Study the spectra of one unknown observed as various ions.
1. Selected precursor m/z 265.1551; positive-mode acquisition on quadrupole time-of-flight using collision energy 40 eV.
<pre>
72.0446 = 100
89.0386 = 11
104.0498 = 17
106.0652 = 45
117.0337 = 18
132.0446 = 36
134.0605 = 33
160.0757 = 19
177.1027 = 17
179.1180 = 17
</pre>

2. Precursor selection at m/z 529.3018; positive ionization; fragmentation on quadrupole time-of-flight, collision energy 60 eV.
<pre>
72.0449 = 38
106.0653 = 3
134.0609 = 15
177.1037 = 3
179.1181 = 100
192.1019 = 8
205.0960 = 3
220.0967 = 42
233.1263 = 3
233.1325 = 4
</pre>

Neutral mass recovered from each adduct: 264.1478 from 265.1551 as [M+H]+; 264.1473 from 529.3018 as [2M+H]+.
Formula	C14H20N2O3
Fragments	from the [M+H]+ precursor, 160.0757 C10H10NO+; 134.0605 C8H8NO+; 132.0446 C8H6NO+; 106.0652 C7H8N+; 72.0446 C3H6NO+
Smiles	C(=O)(CCOC)Nc1ccc(C)c(C(=O)N(C)C)c1
